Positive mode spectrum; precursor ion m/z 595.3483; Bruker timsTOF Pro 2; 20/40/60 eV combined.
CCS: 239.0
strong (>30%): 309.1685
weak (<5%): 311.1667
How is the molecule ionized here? [2M+Na]+. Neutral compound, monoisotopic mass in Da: 286.1794. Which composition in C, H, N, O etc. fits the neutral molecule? C16H22N4O. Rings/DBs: 8.
